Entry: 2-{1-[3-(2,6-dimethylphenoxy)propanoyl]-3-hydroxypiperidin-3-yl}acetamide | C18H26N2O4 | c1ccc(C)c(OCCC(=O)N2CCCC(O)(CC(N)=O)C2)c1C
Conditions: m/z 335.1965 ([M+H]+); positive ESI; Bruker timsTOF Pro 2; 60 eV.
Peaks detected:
moz: [77.0395,79.0554,82.0664,96.0815,103.0548,105.0705,124.0766,135.0808]
intensity: [8,11,6,100,7,45,8,7]
CCS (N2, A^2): 181.3
